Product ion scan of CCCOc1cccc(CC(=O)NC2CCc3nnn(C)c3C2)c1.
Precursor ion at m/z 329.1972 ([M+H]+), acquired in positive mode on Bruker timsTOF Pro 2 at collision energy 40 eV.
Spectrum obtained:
136.0880:1000[C7H10N3+] 108.0817:283[C7H10N+] 93.0582:137[C6H7N+] 149.0972:104[C10H13O+] 106.0658:40[C7H8N+] 107.0501:37[C7H7O+] 97.0766:25
